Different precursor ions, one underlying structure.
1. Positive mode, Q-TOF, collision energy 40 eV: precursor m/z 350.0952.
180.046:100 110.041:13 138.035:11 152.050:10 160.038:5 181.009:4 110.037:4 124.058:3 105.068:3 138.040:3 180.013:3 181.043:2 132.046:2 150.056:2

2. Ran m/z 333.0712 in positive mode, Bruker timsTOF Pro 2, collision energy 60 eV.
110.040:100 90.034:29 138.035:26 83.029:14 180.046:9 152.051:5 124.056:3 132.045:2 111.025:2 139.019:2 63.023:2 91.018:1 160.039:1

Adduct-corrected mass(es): 349.0879 from 350.0952 as [M+H]+; 349.0905 from 333.0712 as [M+H-NH3]+.
- So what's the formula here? C16H16FN3O3S
- Formula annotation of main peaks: from the [M+H]+ precursor, 180.046 C9H7FNO2+, 160.038 C9H6NO2+, 138.035 C7H5FNO+, 110.041 C6H5FN+
- Compound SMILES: CC(=O)Nc1cc(C(=O)Nc2sc(C)c(C)c2C(N)=O)ccc1F
